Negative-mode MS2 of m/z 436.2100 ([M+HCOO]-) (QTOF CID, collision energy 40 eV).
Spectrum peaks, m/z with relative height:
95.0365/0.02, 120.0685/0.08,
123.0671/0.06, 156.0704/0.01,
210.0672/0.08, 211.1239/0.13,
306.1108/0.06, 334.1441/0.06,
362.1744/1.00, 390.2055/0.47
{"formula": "C21H25N7O", "groups": "amide; aniline nitrogen; benzene ring; imidazole", "smiles": "CC1(C)CN(C(=O)c2nc3n(n2)CCCN3)C1c1nccn1Cc1ccccc1"}
